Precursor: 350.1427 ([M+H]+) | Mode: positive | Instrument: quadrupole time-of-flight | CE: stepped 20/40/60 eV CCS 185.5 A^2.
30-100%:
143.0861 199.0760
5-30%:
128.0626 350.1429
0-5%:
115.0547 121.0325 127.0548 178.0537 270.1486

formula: C18H23NO4S
smiles: CCc1ccc(-c2ccc(C(=O)N(C)C(C)CS(C)(=O)=O)o2)cc1
name: 5-(4-ethylphenyl)-N-(1-methanesulfonylpropan-2-yl)-N-methylfuran-2-carboxamide
